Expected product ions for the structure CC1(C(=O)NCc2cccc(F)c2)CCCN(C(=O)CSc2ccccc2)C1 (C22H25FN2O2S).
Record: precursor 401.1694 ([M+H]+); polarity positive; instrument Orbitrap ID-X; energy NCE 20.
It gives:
STRONG [30-100%]: m/z 248.1099 251.1550 401.1689
MEDIUM [5-30%]: m/z 98.0957 125.1066 233.1445 276.1045
WEAK [0-5%]: m/z 383.1576
